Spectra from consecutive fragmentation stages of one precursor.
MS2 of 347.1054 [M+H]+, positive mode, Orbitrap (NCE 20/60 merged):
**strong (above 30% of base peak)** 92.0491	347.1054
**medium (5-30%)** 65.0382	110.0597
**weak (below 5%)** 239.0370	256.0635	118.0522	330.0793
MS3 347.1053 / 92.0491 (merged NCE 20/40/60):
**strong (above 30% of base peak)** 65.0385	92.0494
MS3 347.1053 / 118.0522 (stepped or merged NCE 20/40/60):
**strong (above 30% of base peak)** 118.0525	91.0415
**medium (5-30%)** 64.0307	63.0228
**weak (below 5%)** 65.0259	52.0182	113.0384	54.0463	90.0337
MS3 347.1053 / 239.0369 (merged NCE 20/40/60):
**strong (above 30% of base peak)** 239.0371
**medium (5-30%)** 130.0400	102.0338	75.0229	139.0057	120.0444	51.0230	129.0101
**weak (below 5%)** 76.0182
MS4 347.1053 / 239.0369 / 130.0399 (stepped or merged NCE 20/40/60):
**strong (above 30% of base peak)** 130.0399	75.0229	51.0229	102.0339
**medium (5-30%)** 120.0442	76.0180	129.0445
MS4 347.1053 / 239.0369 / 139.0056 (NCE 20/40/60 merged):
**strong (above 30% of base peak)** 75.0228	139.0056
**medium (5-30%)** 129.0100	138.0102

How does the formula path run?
C20H16ClN4+, minus C14H10ClN3 gives C6H6N+
C20H16ClN4+, minus C6H8N2 gives C14H8ClN2+
{"formula": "C20H15ClN4", "smiles": "Clc1ccc(-c2nc(NCc3cccnc3)c3ccccc3n2)cc1"}
